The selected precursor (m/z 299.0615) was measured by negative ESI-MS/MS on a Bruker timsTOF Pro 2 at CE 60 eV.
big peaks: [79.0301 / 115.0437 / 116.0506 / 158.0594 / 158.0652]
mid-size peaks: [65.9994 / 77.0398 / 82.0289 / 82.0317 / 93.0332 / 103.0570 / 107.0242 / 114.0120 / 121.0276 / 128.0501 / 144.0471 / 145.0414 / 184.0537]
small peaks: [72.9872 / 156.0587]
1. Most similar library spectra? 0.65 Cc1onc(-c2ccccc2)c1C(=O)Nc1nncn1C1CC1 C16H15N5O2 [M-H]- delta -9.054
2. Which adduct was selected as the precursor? [M-H]-
3. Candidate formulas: C14H12N4O2S (+2.3 ppm), C12H14FN2O4P (+4.2 ppm), C8H14F2N4O4S (-5.4 ppm), C8H15Cl2FN6O (+6.4 ppm), C7H12F3N6O2P (-7.9 ppm); 56 CHNOPSFCl formulas within 10 ppm
4. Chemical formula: C14H12N4O2S
5. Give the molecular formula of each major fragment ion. 158.0594 C10H8NO-; 116.0506 C8H6N-; 115.0437 C8H5N-; 82.0289 C4H4NO-; 79.0301 C4H3N2-
6. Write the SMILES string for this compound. c1cccc(-c2noc(C)c2C(=O)Nc2nnc(C)s2)c1
